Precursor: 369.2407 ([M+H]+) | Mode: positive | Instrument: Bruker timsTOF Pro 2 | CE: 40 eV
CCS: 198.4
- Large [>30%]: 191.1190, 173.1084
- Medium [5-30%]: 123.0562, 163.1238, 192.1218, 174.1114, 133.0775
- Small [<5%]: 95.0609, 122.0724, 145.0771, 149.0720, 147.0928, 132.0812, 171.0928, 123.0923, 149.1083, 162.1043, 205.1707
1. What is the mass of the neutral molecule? 368.2325
2. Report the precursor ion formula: C20H29N6O+
3. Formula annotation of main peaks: 191.1190 C11H15N2O+, 173.1084 C11H13N2+, 163.1238 C10H15N2+, 145.0771 C9H9N2+, 133.0775 C8H9N2+, 123.0562 C6H7N2O+, 122.0724 C6H8N3+, 95.0609 C5H7N2+
4. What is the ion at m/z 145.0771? C9H9N2+
5. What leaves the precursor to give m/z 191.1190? C9H14N4
6. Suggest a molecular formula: C20H28N6O
7. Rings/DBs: 10
8. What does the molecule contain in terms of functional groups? amide; pyrazole
9. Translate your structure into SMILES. Cn1cc(C(=O)NCc2nnc(C3CC3)n2C2CC2)c(C2CCCCC2)n1
